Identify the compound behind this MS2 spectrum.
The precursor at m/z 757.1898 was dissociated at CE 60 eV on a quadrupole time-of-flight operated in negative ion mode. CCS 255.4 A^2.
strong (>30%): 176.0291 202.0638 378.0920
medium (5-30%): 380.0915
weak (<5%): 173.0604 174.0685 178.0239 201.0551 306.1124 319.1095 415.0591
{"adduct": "[2M-H]-", "formula": "C20H17N3O3S", "smiles": "CCc1cc2c(CSc3nncn3-c3ccccc3)cc(=O)oc2cc1O"}
